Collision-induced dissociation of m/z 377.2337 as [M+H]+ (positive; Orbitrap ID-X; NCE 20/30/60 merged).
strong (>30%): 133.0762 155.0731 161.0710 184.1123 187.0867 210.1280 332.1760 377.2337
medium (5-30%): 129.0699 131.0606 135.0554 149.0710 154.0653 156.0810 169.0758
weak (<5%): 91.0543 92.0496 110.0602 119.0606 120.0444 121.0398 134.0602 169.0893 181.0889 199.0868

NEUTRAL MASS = 376.2263
PRECURSOR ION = C23H29N4O+
NEUTRAL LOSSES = C2H7N (dimethylamine or ethylamine) to 332.1760
FORMULA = C23H28N4O
GROUPS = amide; aniline nitrogen; benzene ring; pyridine; indole; piperidine
SMILES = CCc1cccc2c(C3CCN(c4ncccc4C(=O)N(C)C)CC3)c[nH]c12
